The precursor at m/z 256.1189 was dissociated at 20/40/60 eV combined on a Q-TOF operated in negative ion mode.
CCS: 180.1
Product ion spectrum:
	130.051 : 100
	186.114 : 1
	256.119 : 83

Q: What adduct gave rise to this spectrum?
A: [M-H]-
Q: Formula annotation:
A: C12H19NO5
Q: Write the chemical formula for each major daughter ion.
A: 130.051 C5H8NO3-
Q: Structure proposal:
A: O=C(O)C1CN(C(=O)CCC2CCCO2)CCO1
